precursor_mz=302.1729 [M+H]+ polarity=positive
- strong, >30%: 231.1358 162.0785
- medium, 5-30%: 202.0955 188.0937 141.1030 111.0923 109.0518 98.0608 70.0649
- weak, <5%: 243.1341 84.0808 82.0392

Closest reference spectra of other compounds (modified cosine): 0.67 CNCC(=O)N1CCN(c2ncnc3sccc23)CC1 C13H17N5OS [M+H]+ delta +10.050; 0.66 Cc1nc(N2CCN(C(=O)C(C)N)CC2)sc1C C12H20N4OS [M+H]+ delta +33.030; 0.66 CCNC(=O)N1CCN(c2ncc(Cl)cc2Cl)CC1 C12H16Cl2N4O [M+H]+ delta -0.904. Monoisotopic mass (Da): 301.1651. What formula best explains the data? C14H19N7O. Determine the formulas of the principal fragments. 231.1358 C11H15N6+; 162.0785 C7H8N5+; 141.1030 C7H13N2O+. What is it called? 1-methyl-3-(4-{[1,2,4]triazolo[1,5-a]pyrazin-5-yl}piperazin-1-yl)pyrrolidin-2-one. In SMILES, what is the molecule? CN1CCC(N2CCN(c3cncc4ncnn34)CC2)C1=O. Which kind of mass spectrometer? Bruker timsTOF Pro 2. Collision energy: 40 eV. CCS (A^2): 169.5.
